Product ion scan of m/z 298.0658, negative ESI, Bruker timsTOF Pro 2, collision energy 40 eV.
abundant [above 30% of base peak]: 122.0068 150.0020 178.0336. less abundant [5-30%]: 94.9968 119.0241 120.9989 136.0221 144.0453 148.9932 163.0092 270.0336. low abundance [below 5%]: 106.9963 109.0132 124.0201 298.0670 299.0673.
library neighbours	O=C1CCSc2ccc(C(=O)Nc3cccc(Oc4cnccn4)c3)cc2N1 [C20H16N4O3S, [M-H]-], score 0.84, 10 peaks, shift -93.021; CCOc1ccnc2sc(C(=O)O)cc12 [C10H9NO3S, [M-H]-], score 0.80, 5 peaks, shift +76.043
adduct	[M-H]-
candidate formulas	C15H13N3O2S (+0.8 ppm), C14H15ClFNO3 (+2.1 ppm), C9H18ClN3O4S (+8.1 ppm); 48 CHNOPSFCl formulas within 10 ppm
formula	C15H13N3O2S
fragments	270.0336 C13H8N3O2S-, 178.0336 C9H8NOS-, 163.0092 C8H5NOS-, 150.0020 C7H4NOS-, 148.9932 C7H3NOS-, 122.0068 C6H4NS-, 120.9989 C6H3NS-, 119.0241 C6H3N2O-
smiles	C1(=O)CCSc2ccc(C(=O)Nc3cccnc3)cc2N1
